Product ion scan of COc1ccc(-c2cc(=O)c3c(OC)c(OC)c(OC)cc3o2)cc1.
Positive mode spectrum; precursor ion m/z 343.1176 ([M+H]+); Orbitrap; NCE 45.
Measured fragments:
| m/z | rel. int. | ion |
|---|---|---|
| 343.1183 | 8 | C19H19O6+ |
| 327.0873 | 21 | C18H15O6+ |
| 313.0718 | 100 | C17H13O6+ |
| 310.0848 | 10 | C18H14O5+ |
| 309.0769 | 20 | C18H13O5+ |
| 299.0925 | 45 | C17H15O5+ |
| 297.0767 | 11 | C17H13O5+ |
| 285.0768 | 21 | C16H13O5+ |
| 282.0896 | 91 | C17H14O4+ |
| 281.0817 | 30 | C17H13O4+ |
| 253.0865 | 13 | C16H13O3+ |
| 168.0419 | 17 |  |
